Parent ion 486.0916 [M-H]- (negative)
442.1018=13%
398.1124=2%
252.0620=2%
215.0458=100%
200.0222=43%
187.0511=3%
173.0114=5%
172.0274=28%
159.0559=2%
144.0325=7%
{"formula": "C23H16F3N3O6", "fragments": "442.1018 C22H15F3N3O4-", "groups": "carboxylic acid, benzene ring, pyrimidine, trifluoromethyl", "smiles": "Cn1c(=O)oc2cc(-n3cc(C(=O)O)c(=O)n(C4CCc5c4cccc5C(F)(F)F)c3=O)ccc21", "name": "Fulacimstat", "instrument": "Orbitrap ID-X", "collision_energy": "merged NCE 15/20/60"}
